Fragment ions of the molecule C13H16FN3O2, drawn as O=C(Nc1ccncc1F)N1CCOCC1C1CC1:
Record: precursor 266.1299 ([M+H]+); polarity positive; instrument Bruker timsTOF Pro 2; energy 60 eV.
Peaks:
strong (>30%): 113.0516 [C5H6FN2+] 139.0312 [C6H4FN2O+]
medium (5-30%): 97.0330 [C5H4FN+] 96.0255 [C5H3FN+] 84.0252 86.0609 [C4H8NO+] 111.0361 [C5H4FN2+] 125.0516
weak (<5%): 124.0766 112.0768 [C6H10NO+] 93.0460 91.0295 [C5H3N2+] 94.0655 [C6H8N+] 70.0300 [C3H4NO+] 86.0408 119.0252 72.0457 [C3H6NO+] 114.0354 82.0659 [C5H8N+] 96.0817 [C6H10N+]
